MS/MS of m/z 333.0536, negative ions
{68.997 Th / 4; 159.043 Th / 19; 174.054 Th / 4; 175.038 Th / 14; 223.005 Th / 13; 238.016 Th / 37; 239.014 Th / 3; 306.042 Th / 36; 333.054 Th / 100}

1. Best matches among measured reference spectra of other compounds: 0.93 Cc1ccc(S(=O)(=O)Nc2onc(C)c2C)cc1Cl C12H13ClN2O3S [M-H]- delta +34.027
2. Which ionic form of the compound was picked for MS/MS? [M-H]-
3. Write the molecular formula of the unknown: C13H13F3N2O3S
4. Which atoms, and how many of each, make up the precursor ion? C13H12F3N2O3S-
5. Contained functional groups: sulfonamide; benzene ring; trifluoromethyl
6. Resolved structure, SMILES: Cc1noc(NS(=O)(=O)c2ccc(CC(F)(F)F)cc2)c1C
7. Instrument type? Bruker timsTOF Pro 2
8. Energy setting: 20/40/60 eV combined
9. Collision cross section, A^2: 172.8
